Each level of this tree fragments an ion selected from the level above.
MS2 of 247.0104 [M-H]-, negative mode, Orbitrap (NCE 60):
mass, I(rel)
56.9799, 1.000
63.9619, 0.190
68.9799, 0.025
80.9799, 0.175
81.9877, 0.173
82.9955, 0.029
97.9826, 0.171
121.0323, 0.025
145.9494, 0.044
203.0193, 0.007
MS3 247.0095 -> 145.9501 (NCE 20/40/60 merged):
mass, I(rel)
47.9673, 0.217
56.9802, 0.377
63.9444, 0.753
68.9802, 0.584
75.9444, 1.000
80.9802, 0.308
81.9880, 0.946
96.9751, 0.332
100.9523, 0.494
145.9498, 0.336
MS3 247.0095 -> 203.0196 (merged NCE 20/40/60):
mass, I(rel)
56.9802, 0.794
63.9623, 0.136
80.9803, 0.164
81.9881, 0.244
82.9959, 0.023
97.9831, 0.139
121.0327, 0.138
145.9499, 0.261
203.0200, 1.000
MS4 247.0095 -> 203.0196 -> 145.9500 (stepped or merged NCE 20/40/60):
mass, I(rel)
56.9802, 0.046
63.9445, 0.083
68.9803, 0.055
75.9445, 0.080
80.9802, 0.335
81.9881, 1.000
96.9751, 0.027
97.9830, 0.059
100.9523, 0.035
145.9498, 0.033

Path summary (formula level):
C9H11O4S2- -(C5H9O2)-> C4H2O2S2-
C9H11O4S2- -(CO2)-> C8H11O2S2- -(C4H9)-> C4H2O2S2-
FORMULA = C9H12O4S2
SMILES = CC(C)(C)S(=O)(=O)c1ccc(C(=O)O)s1
